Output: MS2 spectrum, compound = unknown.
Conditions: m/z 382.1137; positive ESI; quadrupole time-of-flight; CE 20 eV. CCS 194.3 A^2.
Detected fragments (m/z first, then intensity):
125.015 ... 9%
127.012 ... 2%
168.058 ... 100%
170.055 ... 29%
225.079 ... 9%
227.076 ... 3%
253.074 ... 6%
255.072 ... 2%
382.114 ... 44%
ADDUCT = [M+H]+
FORMULA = C18H18ClF2N3O2
SMILES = CN(CC(=O)NCC(=O)Nc1ccc(F)c(F)c1)Cc1cccc(Cl)c1
